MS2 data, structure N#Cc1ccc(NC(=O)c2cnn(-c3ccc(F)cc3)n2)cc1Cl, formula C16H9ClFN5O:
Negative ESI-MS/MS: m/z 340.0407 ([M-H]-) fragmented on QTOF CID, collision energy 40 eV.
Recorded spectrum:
     mass    Height
-------------------
  110.041       100
  115.030         5
  135.036        37
  151.007        12
  162.047         4
  176.987         3
  183.013         5
